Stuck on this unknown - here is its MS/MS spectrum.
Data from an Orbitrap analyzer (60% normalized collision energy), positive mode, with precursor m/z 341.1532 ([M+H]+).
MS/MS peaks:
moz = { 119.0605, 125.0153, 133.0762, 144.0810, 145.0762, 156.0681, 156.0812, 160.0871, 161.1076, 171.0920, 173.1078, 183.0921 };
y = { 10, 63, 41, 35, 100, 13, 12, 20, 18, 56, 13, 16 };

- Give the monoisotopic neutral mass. 340.1455
- Major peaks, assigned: 183.0921 C12H11N2+, 171.0920 C11H11N2+, 161.1076 C10H13N2+, 160.0871 C9H10N3+, 145.0762 C9H9N2+, 144.0810 C10H10N+, 133.0762 C8H9N2+, 125.0153 C7H6Cl+
- What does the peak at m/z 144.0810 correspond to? C10H10N+
- Class-specific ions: 125.0153 = chlorobenzyl
- Chemical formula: C19H21ClN4
- Anyone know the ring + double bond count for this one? 11
- Any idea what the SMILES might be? Clc1cccc(CN=C2Nc3ccccc3NC23CCNCC3)c1
- Common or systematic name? Liproxstatin-1
